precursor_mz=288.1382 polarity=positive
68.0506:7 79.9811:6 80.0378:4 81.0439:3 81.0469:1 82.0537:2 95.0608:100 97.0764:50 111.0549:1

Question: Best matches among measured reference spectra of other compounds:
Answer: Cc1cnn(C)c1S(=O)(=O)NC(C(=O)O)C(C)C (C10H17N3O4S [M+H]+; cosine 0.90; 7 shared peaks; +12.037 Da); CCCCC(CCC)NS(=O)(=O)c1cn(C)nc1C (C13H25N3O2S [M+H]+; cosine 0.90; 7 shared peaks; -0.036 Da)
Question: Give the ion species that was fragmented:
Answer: [M+H]+
Question: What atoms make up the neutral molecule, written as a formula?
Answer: C12H21N3O3S
Question: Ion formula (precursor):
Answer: C12H22N3O3S+
Question: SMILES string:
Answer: S(=O)(=O)(NC1(CC)CCOCC1)c1c(C)cnn1C
Question: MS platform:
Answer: Bruker timsTOF Pro 2
Question: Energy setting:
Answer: 60 eV
Question: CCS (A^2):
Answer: 163.8
